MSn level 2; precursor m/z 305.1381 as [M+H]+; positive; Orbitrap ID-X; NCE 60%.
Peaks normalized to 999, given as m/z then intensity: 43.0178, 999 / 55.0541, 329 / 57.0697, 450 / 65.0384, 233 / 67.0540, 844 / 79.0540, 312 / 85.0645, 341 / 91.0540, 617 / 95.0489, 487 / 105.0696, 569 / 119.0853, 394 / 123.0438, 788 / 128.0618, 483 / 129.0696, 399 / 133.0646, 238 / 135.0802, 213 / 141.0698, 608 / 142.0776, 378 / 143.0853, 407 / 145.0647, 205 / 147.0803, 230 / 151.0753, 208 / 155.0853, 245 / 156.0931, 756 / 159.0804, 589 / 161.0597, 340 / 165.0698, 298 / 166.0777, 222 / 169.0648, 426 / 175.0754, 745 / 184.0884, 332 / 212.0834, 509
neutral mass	304.1311
precursor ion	C17H21O5+
fragments	175.0754 C11H11O2+, 123.0438 C7H7O2+, 91.0540 C7H7+, 67.0540 C5H7+, 43.0178 C2H3O+
diagnostic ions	57.0697 = butyl cation
formula	C17H20O5
rdbe	8
class	Organoheterocyclic compounds > Naphthofurans
np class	Terpenoids > Sesquiterpenoids > Eremophilane sesquiterpenoids
groups	ester, ketone, furan, epoxide
smiles	CC(=O)OC1c2c(C)coc2C(=O)C23OC2CCC(C)C13C
main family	Asteraceae
